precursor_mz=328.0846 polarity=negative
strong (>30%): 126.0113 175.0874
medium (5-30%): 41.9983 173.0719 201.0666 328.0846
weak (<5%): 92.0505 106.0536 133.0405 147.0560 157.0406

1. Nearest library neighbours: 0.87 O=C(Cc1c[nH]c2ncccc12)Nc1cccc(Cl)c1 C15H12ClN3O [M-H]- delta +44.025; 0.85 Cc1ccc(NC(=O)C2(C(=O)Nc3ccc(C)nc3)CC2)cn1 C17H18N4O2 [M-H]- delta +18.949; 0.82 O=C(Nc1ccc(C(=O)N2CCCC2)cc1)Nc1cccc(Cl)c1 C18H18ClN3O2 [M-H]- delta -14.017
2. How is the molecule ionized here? [M-H]-
3. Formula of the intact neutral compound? C17H16ClN3O2
4. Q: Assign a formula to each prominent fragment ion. 175.0874 C10H11N2O-; 126.0113 C6H5ClN-; 41.9983 CNO-
5. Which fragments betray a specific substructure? 41.9983 = cyanate
6. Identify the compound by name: 1-(4-chlorophenyl)-3-[4-(2-oxopyrrolidin-1-yl)phenyl]urea
7. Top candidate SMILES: C1CC(=O)N(c2ccc(NC(=O)Nc3ccc(Cl)cc3)cc2)C1
8. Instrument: Orbitrap ID-X, MSn scans merged into one pseudo-MS2
9. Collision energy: NCE 15/20/40/60 merged
